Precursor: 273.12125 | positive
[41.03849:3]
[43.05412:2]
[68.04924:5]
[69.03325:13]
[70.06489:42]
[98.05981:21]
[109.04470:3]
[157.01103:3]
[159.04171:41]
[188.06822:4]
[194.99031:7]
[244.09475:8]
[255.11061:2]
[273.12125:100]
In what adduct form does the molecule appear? [M+H]+. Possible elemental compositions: C13H15F3N2O (+1.2 ppm), C10H16F4N2O2 (-3.0 ppm), C11H20N4S2 (+3.8 ppm), C9H17N6O2P (-4.0 ppm); 13 CHNOPSFCl formulas within 5 ppm. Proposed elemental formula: C13H15F3N2O. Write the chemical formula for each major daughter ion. 159.04171 C8H6F3+; 98.05981 C5H8NO+; 70.06489 C4H8N+. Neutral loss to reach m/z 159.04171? C5H10N2O. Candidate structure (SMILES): O=C(NCc1cccc(C(F)(F)F)c1)C1CCNC1. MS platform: Orbitrap ID-X. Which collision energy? stepped or merged NCE 15/20/60.
